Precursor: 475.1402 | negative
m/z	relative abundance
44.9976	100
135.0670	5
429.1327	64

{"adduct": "[M+HCOO]-", "candidate_formulas": "C19H22N6O4S (-0.8 ppm), C18H30Cl2F2N2OS (-0.9 ppm), C16H20F2N6O6 (+1.8 ppm), C13H27ClN6O6S (+4.3 ppm); 117 CHNOPSFCl formulas within 5 ppm", "formula": "C19H22N6O4S", "fragments": "135.0670 C6H7N4-", "smiles": "c1cc(NC(=O)Cn2nc3nc(N4CCSCC4)ccn3c2=O)cc(OC)c1OC", "name": "N-(3,4-DIMETHOXYPHENYL)-2-[3-OXO-7-(THIOMORPHOLIN-4-YL)-2H,3H-[1,2,4]TRIAZOLO[4,3-A]PYRIMIDIN-2-YL]ACETAMIDE", "instrument": "Orbitrap ID-X", "collision_energy": "NCE 15%"}
